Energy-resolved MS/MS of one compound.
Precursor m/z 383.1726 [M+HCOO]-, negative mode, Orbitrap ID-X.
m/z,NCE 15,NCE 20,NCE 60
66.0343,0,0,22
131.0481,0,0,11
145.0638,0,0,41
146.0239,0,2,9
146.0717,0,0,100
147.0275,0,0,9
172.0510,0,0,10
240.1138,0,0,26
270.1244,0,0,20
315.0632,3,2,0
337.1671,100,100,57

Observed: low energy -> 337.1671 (C19H21N4O2-) base peak; high energy -> 146.0717 (C8H8N3-) base peak.
Candidate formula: C19H22N4O2
Top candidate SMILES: Cc1nc2ccc(NC(=O)CC3(n4cccc4)CCOCC3)cc2[nH]1
Assigned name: N-(2-methyl-1H-benzimidazol-6-yl)-2-[4-(1H-pyrrol-1-yl)tetrahydro-2H-pyran-4-yl]acetamide
